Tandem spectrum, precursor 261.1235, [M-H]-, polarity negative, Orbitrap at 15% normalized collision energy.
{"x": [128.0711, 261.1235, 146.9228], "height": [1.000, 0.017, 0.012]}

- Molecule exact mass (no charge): 262.1317
- Suggest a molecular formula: C14H18N2O3
- Formula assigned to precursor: C14H17N2O3-
- Fragment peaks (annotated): 128.0711 C6H10NO2-
- Structure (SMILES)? Cc1cccc(NC(=O)N2CCCC(C(=O)O)C2)c1
